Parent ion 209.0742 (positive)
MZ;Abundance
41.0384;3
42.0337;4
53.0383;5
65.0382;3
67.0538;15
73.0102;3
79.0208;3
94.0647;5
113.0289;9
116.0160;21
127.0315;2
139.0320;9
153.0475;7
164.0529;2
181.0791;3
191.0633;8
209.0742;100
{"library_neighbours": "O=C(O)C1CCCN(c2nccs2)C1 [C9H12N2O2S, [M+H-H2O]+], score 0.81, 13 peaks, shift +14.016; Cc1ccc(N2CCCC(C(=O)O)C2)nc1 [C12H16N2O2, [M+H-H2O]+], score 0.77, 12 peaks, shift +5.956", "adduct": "[M+H-H2O]+", "candidate_formulas": "C10H14N2O2S (-0.5 ppm), C9H16ClFO3 (+1.3 ppm), C10H11F5 (-2.7 ppm), C5H15ClN6S (+3.3 ppm); 8 CHNOPSFCl formulas within 5 ppm", "formula": "C10H14N2O2S", "fragments": "191.0633 C10H11N2S+; 139.0320 C6H7N2S+; 67.0538 C5H7+", "groups": "carboxylic acid, piperidine, thiazole", "smiles": "Cc1csc(N2CCCC(C(=O)O)C2)n1", "name": "1-(4-methyl-1,3-thiazol-2-yl)piperidine-3-carboxylic acid", "instrument": "Orbitrap ID-X", "collision_energy": "stepped or merged NCE 20/45/60"}
